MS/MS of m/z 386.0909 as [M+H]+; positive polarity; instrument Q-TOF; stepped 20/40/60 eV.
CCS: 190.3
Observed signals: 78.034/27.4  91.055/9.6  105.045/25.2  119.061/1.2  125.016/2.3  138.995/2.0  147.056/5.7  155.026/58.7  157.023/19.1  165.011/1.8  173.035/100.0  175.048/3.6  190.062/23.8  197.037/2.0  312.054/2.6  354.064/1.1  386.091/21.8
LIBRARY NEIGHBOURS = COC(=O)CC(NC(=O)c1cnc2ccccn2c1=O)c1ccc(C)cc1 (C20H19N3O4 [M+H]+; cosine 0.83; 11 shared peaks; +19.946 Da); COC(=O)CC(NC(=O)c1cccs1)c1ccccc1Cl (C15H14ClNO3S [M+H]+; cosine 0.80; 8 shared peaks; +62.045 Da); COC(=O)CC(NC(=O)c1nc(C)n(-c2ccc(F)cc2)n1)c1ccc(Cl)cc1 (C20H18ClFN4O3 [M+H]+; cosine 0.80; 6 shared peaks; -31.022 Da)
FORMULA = C19H16ClN3O4
PRECURSOR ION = C19H17ClN3O4+
FRAGMENTS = 190.062 C9H8N3O2+, 173.035 C9H5N2O2+, 155.026 C8H8ClO+, 147.056 C8H7N2O+, 91.055 C7H7+
DIAGNOSTIC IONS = 125.016 = chlorobenzyl, 91.055 = benzyl/tropylium
SMILES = C(CC(=O)OC)(NC(=O)c1cnc2ccccn2c1=O)c1ccc(Cl)cc1
